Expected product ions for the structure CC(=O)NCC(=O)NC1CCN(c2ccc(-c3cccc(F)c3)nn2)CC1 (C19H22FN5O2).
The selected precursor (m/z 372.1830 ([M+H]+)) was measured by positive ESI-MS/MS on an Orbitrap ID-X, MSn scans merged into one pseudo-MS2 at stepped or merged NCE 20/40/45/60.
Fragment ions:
{"data": [[123.0351, 117], [173.0509, 126], [202.0773, 651], [228.0931, 113], [256.1243, 393], [273.1510, 141], [330.1724, 222], [372.1828, 999]]}
